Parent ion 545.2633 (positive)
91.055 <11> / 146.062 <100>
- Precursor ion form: [2M+H]+
- What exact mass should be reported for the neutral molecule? 272.1273
- What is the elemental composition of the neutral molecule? C14H16N4O2
- Groups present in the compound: methoxy, nitrile, benzene ring
- Output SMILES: CCCc1nnc(NCc2ccc(OC)c(C#N)c2)o1
- Instrument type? Bruker timsTOF Pro 2
- Which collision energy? 60 eV
- Collision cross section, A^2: 222.4
